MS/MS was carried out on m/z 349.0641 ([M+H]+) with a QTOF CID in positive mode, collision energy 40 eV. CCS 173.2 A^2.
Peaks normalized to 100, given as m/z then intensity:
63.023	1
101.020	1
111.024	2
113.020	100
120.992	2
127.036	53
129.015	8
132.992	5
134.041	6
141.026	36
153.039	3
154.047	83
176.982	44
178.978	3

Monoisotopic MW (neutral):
348.0556
Looking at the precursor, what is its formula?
C14H13F4N2O2S+
Empirical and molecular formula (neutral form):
C14H12F4N2O2S
How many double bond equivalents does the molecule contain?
8
Annotated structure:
S(=O)(=O)(NCC(N)c1ccc(F)cc1F)c1cccc(F)c1F
